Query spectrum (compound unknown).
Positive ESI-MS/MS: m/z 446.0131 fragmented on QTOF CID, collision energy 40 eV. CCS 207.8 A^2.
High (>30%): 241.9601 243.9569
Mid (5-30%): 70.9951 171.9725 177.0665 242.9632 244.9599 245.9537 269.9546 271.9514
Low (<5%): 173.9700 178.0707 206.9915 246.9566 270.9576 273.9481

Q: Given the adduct [M+H]+, what is the neutral mass? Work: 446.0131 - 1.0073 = 445.0058 Da.
Mass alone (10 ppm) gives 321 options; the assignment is C20H13Cl2N3O3S, error +0.8 ppm, RDBE 15.
Peak-by-peak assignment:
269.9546 C11H6Cl2NOS+, loss of C9H8N2O2
241.9601 C10H6Cl2NS+, loss of C10H8N2O3
177.0665 C9H9N2O2+, loss of C11H5Cl2NOS
Our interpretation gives 2-[2-(2,6-dichlorophenyl)-1,3-thiazol-4-yl]-N-(2-methyl-1,3-dioxo-2,3-dihydro-1H-isoindol-5-yl)acetamide (C20H13Cl2N3O3S): CN1C(=O)c2ccc(NC(=O)Cc3csc(-c4c(Cl)cccc4Cl)n3)cc2C1=O
